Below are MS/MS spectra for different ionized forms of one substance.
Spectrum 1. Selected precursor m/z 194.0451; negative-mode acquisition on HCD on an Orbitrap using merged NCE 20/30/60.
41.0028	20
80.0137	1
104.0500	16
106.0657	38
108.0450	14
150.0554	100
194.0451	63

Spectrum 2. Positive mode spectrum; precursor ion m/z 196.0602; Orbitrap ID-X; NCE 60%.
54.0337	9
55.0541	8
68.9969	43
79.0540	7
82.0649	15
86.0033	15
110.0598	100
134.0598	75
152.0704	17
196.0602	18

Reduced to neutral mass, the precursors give 195.0524 from 194.0451 as [M-H]-, 195.0529 from 196.0602 as [M+H]+.
Which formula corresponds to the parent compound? C9H9NO4. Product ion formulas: from the [M+H]+ precursor, 152.0704 C8H10NO2+, 134.0598 C8H8NO+, 110.0598 C6H8NO+. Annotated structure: O=C(O)c1c(O)cc(=O)n2c1CCC2.
